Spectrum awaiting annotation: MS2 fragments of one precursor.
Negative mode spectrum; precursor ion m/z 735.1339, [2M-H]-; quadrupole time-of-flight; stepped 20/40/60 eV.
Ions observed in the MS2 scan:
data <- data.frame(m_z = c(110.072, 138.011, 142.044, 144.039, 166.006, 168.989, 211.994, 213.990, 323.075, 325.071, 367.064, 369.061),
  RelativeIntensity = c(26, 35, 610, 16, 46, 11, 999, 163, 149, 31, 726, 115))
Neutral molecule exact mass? 368.0710. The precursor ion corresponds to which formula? C30H33Cl2N8O6S2-. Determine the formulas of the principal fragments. 367.064 C15H16ClN4O3S-, 166.006 C8H5ClNO-, 142.044 C5H8N3S-, 138.011 C7H5ClN-. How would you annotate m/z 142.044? C5H8N3S-. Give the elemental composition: C15H17ClN4O3S. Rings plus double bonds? 9. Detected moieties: carboxylic acid, amide, thioether, benzene ring, aryl chloride. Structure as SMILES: CC(C)n1cnnc1SCC(=O)NC(C(=O)O)c1ccc(Cl)cc1.
